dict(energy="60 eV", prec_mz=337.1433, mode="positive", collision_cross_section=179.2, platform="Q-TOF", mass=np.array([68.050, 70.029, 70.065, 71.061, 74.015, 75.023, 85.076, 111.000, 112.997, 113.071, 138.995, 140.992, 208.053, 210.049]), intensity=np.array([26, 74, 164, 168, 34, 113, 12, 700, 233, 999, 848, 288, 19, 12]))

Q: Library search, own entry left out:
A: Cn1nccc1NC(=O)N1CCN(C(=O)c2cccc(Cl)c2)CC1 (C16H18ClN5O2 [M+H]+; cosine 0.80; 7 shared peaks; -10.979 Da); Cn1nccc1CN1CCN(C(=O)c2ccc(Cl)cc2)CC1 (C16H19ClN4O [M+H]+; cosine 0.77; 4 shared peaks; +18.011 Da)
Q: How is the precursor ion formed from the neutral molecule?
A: [M+H]+
Q: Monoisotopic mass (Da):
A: 336.1353
Q: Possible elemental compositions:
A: C16H21ClN4O2 (+2.1 ppm), C10H21F4N4O2P (+6.5 ppm), C15H22F2O6 (-7.2 ppm), C9H17F5N6O2 (+8.1 ppm); 63 CHNOPSFCl formulas within 10 ppm
Q: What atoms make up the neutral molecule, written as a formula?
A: C16H21ClN4O2
Q: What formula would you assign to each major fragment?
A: 138.995 C7H4ClO+; 113.071 C5H9N2O+; 111.000 C6H4Cl+; 75.023 C6H3+; 74.015 C6H2+; 71.061 C3H7N2+; 70.065 C4H8N+; 70.029 C3H4NO+
Q: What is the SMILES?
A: O=C1NCCN1CCN1CCN(C(=O)c2ccccc2Cl)CC1
